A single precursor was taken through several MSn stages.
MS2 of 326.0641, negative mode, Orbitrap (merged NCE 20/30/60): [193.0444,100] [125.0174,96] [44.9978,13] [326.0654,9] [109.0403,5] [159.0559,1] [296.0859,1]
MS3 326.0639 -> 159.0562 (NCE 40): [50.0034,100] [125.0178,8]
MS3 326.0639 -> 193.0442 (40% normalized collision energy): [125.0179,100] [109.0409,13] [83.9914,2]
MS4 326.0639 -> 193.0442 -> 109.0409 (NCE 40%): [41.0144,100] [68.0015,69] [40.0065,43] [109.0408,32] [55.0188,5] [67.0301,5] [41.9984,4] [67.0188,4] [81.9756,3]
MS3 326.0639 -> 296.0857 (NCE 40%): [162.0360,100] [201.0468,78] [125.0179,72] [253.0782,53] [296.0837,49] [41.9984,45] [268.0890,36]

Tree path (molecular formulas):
C13H16N3O3S2- -(C4H7NO2S)-> C9H9N2OS-
{"adduct": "[M-H]-", "formula": "C13H17N3O3S2", "smiles": "O=C(Nc1nc2c(s1)CN(S(=O)(=O)C1CC1)CC2)C1CC1"}
